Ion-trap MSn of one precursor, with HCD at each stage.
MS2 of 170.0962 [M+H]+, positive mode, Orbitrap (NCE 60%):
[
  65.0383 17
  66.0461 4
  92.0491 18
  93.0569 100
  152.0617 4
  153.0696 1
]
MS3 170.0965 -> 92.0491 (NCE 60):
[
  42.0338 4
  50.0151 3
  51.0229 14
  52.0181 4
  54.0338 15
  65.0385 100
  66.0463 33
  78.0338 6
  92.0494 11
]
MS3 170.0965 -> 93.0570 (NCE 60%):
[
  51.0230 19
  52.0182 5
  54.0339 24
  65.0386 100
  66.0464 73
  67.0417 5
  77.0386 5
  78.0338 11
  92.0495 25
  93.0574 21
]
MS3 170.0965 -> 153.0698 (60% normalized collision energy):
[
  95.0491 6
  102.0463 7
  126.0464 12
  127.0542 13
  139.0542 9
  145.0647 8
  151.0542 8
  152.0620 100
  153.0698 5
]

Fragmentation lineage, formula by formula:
C12H12N+ -(C6H6)-> C6H6N+
C12H12N+ -(C6H5)-> C6H7N+
C12H12N+ -(H3N)-> C12H9+
{"formula": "C12H11N", "class": "Benzene and substituted derivatives", "smiles": "c1ccc(Nc2ccccc2)cc1", "name": "Diphenylamine"}
